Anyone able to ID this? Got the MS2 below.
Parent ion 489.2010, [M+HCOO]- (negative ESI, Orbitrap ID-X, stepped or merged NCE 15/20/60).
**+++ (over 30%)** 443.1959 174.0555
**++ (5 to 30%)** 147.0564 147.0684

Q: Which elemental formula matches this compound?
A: C23H24N8O2
Q: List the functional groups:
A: amide; benzene ring; imidazole; pyrazole
Q: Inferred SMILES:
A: O=C(Nc1ccc2[nH]nc(NC(=O)C3CCn4ccnc4C3)c2c1)C1CCn2ccnc2C1
